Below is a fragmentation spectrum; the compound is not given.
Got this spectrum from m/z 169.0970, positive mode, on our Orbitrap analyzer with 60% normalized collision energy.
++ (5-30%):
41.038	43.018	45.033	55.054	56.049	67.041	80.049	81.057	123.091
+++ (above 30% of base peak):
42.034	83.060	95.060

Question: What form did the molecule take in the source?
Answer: [M+H]+
Question: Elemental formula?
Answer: C8H12N2O2
Question: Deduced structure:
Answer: CCC(C(=O)O)n1ccc(C)n1
Question: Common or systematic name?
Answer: 2-(3-methyl-1H-pyrazol-1-yl)butanoic acid
